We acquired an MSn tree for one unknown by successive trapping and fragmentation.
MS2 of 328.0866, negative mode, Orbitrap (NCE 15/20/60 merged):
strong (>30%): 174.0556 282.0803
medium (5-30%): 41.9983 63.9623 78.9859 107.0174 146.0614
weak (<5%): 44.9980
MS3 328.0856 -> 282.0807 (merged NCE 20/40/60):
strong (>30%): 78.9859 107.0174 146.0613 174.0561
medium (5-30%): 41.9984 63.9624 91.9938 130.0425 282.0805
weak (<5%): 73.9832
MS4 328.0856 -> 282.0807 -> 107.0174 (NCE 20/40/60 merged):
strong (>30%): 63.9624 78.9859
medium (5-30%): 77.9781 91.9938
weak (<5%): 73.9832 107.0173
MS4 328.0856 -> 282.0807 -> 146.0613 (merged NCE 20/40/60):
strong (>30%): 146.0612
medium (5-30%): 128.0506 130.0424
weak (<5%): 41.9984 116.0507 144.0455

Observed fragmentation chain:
C14H18NO6S- -(CH2O2)-> C13H16NO4S- -(C10H9NO2)-> C3H7O2S-
C14H18NO6S- -(CH2O2)-> C13H16NO4S- -(C4H8O3S)-> C9H8NO-
adduct: [M+HCOO]-
formula: C13H17NO4S
smiles: CC(C(=O)NC1c2ccccc2CC1O)S(C)(=O)=O
